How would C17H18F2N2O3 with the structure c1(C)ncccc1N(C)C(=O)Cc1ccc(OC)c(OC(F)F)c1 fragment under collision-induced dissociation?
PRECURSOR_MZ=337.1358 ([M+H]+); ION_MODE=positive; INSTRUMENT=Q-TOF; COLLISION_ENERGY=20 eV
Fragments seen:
**Major, >30%** 269.1289	317.1300	337.1363
**Moderate, 5-30%** 110.0604	149.0713	241.1339
**Minor, <5%** 239.1184	297.1233
Collision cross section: 172.4
